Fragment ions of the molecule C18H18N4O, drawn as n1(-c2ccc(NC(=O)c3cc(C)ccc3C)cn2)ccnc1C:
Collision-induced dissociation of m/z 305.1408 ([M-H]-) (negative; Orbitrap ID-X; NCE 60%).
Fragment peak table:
mz,intensity,formula
173.0826,100,C9H9N4-
158.0591,36,C8H6N4-
41.9981,32,CNO-
199.0618,28,C10H7N4O-
81.0453,17,C4H5N2-
184.0383,13,C9H4N4O-
146.0717,5,C8H8N3-
174.0666,5,
157.0274,4,
105.0453,4,C6H5N2-
172.0509,4,C9H6N3O-
171.0671,4,C9H7N4-
144.0197,4,
260.1186,4,
93.0453,3,C5H5N2-
156.0435,3,C8H4N4-
159.0431,3,
106.0405,3,
91.0297,3,C5H3N2-
145.0402,3,
